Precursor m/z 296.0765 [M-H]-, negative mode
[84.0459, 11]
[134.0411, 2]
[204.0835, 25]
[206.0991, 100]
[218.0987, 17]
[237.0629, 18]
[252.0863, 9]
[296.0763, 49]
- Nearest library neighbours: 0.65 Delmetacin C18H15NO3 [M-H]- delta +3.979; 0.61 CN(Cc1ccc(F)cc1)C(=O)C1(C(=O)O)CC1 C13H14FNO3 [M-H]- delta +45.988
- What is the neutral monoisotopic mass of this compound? 297.0835
- Formula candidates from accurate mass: C14H16FNO3S (+1.0 ppm), C9H11F4N5O2 (-3.7 ppm), C11H14F3NO5 (+4.6 ppm), C10H15F3N3O2P (-5.5 ppm), C12H15F4NOS (+9.2 ppm); 39 CHNOPSFCl formulas within 10 ppm
- Candidate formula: C14H16FNO3S
- Which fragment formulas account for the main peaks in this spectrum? 252.0863 C13H15FNOS-, 237.0629 C12H12FNOS-, 218.0987 C13H13FNO-, 206.0991 C12H13FNO-, 204.0835 C12H11FNO-, 84.0459 C4H6NO-
- Structural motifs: carboxylic acid, amide, thioether, benzene ring, aryl fluoride
- What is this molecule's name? 1-[({4-fluoro-2-[(methylsulfanyl)methyl]phenyl}methyl)carbamoyl]cyclopropane-1-carboxylic acid
- Which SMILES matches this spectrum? CSCc1cc(F)ccc1CNC(=O)C1(C(=O)O)CC1
- Instrument: Bruker timsTOF Pro 2
- Energy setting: 20 eV
- CCS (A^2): 169.4
